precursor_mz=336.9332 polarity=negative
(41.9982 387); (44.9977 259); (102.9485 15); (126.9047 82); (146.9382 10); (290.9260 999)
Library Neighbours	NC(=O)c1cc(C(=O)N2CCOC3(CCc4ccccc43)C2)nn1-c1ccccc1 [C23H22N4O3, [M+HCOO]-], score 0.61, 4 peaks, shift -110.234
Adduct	[M+HCOO]-
Neutral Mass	291.9345
Formula	C7H5IN2O3
Precursor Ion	C8H6IN2O5-
Neutral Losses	CH2O2 (formic acid from the adduct) to 290.9260
Diagnostic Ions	126.9047 = iodide, 41.9982 = cyanate
Rdbe	6
Name	4-Iodo-3-nitrobenzamide
Smiles	NC(=O)c1ccc(I)c([N+](=O)[O-])c1
Instrument	Orbitrap ID-X, MSn scans merged into one pseudo-MS2
Collision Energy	merged NCE 15/20/40/60
